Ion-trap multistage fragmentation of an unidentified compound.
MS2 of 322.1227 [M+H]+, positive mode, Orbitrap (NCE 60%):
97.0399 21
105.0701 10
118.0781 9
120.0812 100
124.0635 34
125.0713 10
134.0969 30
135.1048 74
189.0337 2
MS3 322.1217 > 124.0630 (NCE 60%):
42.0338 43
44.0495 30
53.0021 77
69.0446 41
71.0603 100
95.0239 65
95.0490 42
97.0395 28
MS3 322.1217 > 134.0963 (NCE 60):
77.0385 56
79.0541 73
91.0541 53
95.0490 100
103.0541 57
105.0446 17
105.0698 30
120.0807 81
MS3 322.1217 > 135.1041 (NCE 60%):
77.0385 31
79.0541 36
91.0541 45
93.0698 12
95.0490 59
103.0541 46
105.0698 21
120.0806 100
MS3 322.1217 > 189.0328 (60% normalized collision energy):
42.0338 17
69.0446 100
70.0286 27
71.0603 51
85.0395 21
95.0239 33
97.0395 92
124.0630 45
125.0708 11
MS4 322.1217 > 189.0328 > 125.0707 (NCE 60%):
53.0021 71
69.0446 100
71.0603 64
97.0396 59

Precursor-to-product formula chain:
C15H20N3O3S+ -(C9H12NO2S)-> C6H8N2O+
C15H20N3O3S+ -(C6H8N2O3S)-> C9H12N+
C15H20N3O3S+ -(C6H7N2O3S)-> C9H13N+
C15H20N3O3S+ -(C9H11N)-> C6H9N2O3S+ -(O2S)-> C6H9N2O+
{"formula": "C15H19N3O3S", "name": "N-(2,3-dimethylphenyl)-N-methyl-5H,6H,7H-pyrazolo[3,2-b][1,3]oxazine-3-sulfonamide", "smiles": "Cc1cccc(N(C)S(=O)(=O)c2cnn3c2OCCC3)c1C"}
